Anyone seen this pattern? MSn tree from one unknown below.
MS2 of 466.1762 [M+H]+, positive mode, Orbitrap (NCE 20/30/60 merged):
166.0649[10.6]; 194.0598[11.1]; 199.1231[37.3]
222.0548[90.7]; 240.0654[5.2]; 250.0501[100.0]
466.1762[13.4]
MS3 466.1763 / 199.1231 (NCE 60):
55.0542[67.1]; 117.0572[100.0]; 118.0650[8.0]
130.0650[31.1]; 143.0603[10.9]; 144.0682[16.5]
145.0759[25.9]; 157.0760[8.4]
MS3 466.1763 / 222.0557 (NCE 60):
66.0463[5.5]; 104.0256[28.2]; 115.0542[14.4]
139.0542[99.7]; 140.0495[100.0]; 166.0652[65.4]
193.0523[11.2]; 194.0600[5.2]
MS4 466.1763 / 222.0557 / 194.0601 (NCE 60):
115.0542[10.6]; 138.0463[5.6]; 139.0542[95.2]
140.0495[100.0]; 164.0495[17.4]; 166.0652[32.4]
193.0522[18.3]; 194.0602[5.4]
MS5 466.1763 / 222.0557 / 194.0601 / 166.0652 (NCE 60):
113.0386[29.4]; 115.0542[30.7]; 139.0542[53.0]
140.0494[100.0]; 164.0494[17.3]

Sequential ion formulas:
C28H24N3O4+, minus C15H9NO4 gives C13H15N2+
C28H24N3O4+, minus C14H16N2O2 gives C14H8NO2+, minus CO gives C13H8NO+, minus CO gives C12H8N+
Which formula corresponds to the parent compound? C28H23N3O4
Give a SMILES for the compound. O=C1Nc2ccccc2C1C1CCN(C(=O)c2cccc(N3C(=O)c4ccccc4C3=O)c2)CC1
